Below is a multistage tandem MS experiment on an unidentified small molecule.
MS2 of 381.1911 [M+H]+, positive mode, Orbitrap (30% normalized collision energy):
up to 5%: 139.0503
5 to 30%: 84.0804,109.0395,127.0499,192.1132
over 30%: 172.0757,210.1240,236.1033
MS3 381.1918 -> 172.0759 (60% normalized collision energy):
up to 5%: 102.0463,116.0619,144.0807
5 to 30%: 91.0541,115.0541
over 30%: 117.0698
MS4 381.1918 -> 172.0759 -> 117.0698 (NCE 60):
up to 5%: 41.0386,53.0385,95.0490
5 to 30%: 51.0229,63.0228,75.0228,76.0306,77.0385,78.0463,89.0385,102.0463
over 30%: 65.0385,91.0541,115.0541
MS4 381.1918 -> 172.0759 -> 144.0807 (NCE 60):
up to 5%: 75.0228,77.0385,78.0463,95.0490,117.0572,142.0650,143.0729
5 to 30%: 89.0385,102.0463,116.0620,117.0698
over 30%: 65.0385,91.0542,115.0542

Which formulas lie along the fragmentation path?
C21H25N4O3+ -(C10H15N3O2)-> C11H10NO+ -(C2HNO)-> C9H9+
C21H25N4O3+ -(C10H15N3O2)-> C11H10NO+ -(CO)-> C10H10N+
Neutral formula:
C21H24N4O3
Structural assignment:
Cc1cc(C)c2cc(C(=O)N3CCC(n4ncc(C(=O)O)c4C)CC3)[nH]c2c1
